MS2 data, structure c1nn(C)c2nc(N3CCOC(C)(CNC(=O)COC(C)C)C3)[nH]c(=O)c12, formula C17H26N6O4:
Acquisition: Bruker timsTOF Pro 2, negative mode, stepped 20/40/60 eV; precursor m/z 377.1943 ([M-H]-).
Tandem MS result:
377.195 (999), 190.074 (255), 208.084 (164), 165.042 (136), 204.089 (108), 178.073 (94), 216.090 (60), 230.105 (34), 164.058 (30)
CCS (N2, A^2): 190.0
